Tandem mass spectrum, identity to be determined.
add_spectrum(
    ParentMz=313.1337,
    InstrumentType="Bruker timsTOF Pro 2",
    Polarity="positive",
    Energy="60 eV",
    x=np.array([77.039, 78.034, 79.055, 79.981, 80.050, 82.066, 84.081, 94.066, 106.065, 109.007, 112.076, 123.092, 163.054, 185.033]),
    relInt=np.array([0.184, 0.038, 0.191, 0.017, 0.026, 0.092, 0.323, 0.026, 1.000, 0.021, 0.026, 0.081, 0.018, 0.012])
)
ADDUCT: [M+H]+
NEUTRAL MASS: 312.1256
FORMULA: C13H20N4O3S
GROUPS: amide; sulfonamide; pyridine; piperidine
SMILES: Cc1cccnc1CNC(=O)C1CCN(S(N)(=O)=O)CC1
